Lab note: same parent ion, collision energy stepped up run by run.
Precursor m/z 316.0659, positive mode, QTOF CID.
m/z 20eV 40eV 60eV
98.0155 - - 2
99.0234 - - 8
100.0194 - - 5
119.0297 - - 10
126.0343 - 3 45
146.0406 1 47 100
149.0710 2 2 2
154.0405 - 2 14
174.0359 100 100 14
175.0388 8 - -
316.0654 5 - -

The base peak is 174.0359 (C10H5FNO+) when the collision energy is low and 146.0406 (C9H5FN+) when it is high.
adduct: [M+H]+
fragments: 174.0359 C10H5FNO+, 146.0406 C9H5FN+, 126.0343 C9H4N+
formula: C16H11ClFN3O
smiles: CN(C(=O)c1cc(F)cc2cccnc12)c1ccc(Cl)cn1
name: N-(5-chloropyridin-2-yl)-6-fluoro-N-methylquinoline-8-carboxamide
